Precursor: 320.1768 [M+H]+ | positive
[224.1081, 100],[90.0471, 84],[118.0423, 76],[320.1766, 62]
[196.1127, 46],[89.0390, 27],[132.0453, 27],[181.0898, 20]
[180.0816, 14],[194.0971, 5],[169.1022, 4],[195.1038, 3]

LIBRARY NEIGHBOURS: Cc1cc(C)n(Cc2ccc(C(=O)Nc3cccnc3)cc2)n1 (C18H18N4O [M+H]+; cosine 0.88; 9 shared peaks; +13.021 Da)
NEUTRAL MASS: 319.1685
FORMULA: C20H21N3O
PRECURSOR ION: C20H22N3O+
FRAGMENTS: 224.1081 C15H14NO+, 196.1127 C14H14N+, 90.0471 C7H6+
GROUPS: amide, benzene ring, pyrazole
SMILES: Cc1cccc(NC(=O)c2ccc(Cn3nc(C)cc3C)cc2)c1
INSTRUMENT: Bruker timsTOF Pro 2
COLLISION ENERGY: stepped 20/40/60 eV
CCS: 190.6
